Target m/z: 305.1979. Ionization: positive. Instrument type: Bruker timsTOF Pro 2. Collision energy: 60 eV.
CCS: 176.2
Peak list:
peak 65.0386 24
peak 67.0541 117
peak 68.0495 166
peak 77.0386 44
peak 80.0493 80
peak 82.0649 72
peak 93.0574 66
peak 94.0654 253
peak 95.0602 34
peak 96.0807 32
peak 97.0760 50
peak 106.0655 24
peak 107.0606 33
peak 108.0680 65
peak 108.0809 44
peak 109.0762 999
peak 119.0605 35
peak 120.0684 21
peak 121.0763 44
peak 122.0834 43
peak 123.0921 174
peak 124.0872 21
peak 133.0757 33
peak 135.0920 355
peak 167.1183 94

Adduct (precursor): [M+H]+. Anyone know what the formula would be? C16H24N4O2. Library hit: 1-cyano-N-{[1-(2-methoxyethyl)-3,5-dimethyl-1H-pyrazol-4-yl]methyl}cyclopentane-1-carboxamide. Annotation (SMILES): COCCn1nc(C)c(CNC(=O)C2(C#N)CCCC2)c1C.
